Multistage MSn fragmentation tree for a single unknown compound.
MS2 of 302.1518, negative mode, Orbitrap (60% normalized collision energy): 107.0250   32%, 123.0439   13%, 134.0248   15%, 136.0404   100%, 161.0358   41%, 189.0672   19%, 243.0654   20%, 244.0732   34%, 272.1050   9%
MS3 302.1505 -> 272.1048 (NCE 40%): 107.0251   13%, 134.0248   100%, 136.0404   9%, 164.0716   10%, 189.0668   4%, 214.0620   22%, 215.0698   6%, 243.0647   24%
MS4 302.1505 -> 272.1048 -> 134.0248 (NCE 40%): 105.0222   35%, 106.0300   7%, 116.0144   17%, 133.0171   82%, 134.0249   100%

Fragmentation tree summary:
C16H20N3O3- -(C2H6)-> C14H14N3O3-
1. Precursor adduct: [M-H]-
2. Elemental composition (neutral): C16H21N3O3
3. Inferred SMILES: C(C)Oc1cc(CNc2nc(=O)cc(C)[nH]2)ccc1OCC
